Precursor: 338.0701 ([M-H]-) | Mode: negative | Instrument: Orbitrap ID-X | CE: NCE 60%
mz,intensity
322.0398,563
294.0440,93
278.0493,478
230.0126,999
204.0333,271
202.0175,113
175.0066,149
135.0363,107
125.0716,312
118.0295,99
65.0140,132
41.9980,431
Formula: C18H14ClN3O2
Smiles: c1(NC(=O)c2ccccc2OC)cnc(-c2ccc(Cl)cc2)nc1
